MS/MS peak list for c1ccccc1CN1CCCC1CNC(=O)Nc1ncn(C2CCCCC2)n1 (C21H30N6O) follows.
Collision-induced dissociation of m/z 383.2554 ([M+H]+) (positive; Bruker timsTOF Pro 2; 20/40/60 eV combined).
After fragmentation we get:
<peak_mz>383.256 111.030 91.054 174.128 191.155 193.109 85.051 217.134 167.130 120.081</peak_mz>
<rel_int>1.00 0.81 0.49 0.37 0.18 0.14 0.08 0.06 0.04 0.02</rel_int>
<ann>"C21H31N6O+" "C3H3N4O+" "C7H7+" "C12H16N+" "C12H19N2+" "C9H13N4O+" "C2H5N4+" "C13H17N2O+" "C8H15N4+" "C8H10N+"</ann>
Collision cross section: 202.5
